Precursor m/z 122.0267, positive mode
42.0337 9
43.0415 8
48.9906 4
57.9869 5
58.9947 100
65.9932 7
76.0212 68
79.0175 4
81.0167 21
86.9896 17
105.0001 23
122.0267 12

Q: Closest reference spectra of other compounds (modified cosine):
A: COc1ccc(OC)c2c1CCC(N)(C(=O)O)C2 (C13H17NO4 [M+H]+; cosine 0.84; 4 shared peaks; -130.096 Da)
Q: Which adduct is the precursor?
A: [M+H]+
Q: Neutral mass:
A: 121.0197
Q: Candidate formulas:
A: C3H7NO2S (-2.7 ppm)
Q: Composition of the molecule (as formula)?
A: C3H7NO2S
Q: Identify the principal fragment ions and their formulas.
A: 105.0001 C3H5O2S+; 76.0212 C2H6NS+; 58.9947 C2H3S+
Q: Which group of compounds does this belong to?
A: Amino acids, peptides, and analogues
Q: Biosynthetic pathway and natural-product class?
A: Amino acids and Peptides; Small peptides; Aminoacids
Q: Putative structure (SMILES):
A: NC(CS)C(=O)O
Q: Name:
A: L-cysteine
Q: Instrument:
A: Orbitrap ID-X
Q: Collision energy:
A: merged NCE 15/20/60
